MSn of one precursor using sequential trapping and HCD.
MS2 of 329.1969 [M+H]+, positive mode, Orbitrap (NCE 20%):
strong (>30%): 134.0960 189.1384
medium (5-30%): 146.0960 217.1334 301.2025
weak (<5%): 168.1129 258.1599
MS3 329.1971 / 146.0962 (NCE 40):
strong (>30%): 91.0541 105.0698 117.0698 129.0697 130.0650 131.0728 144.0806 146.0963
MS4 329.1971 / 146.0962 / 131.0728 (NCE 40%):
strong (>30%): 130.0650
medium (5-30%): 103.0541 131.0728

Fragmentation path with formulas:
C18H25N4O2+, minus C8H13N3O2 gives C10H12N+, minus CH3 gives C9H9N+
Formula:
C18H24N4O2
What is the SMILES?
CC(C)c1noc(CN2CCCNC(=O)C2Cc2ccccc2)n1
